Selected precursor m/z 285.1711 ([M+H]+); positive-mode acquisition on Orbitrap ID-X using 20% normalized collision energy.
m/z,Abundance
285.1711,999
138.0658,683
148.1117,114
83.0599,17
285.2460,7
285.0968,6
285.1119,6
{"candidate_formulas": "C16H20N4O (+0.4 ppm), C8H22ClFN8 (-0.6 ppm), C12H25FO6 (+1.1 ppm), C13H21FN4O2 (-3.6 ppm); 7 CHNOPSFCl formulas within 5 ppm", "formula": "C16H20N4O", "fragments": "148.1117 C10H14N+; 138.0658 C6H8N3O+", "groups": "urea; benzene ring; pyrrolidine; imidazole", "smiles": "Cn1cncc1CNC(=O)N1CCC(c2ccccc2)C1"}
